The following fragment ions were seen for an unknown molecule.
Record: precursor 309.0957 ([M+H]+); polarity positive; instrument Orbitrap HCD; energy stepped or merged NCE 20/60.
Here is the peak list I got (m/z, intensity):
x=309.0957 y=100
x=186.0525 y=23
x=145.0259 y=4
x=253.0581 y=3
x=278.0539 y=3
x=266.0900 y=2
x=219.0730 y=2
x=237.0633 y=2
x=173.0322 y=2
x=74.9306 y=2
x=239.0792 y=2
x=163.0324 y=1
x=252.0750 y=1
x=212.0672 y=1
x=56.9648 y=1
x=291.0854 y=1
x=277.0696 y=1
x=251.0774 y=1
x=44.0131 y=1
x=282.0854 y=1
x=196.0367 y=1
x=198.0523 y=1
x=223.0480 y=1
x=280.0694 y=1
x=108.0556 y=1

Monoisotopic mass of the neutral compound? 308.0885. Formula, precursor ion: C14H12F3N4O+. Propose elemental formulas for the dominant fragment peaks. 278.0539 C13H7F3N3O+; 145.0259 C7H4F3+. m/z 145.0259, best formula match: C7H4F3+. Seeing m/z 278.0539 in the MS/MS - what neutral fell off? CH5N. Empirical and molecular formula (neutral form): C14H11F3N4O. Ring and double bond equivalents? 10. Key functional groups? benzene ring; pyrazole; trifluoromethyl. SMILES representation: n1(-c2cccc(C(F)(F)F)c2)nc2c(=O)[nH]nc(C)c2c1C. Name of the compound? 3,4-dimethyl-2-(3-(trifluoromethyl)phenyl)-2H-pyrazolo[3,4-d]pyridazin-7(6H)-one.
